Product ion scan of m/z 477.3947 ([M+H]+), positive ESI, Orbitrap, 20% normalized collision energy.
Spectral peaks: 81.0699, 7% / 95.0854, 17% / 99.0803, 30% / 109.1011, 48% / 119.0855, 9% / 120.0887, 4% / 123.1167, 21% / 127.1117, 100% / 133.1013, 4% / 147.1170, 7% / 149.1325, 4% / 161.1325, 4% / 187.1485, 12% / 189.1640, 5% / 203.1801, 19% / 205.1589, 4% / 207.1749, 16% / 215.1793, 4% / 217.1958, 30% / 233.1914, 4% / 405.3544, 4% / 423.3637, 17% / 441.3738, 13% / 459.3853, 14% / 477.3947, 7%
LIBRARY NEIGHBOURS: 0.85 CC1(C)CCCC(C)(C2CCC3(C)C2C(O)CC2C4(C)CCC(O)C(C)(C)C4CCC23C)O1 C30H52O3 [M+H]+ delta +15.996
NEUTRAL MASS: 476.3866
FORMULA: C30H52O4
PRECURSOR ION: C30H53O4+
SMILES: CC1(C)CCCC(C)(C2CCC3(C)C2C(O)CC2C4(C)CCC(O)C(C)(C)C4C(O)CC23C)O1
NAME: Panaxatriol
